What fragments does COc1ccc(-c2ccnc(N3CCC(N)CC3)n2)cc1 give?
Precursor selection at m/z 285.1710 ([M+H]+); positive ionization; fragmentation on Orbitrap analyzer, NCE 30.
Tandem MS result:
mz <- c(214.098, 240.113, 268.145, 285.172)
intensity <- c(100, 6, 86, 4)
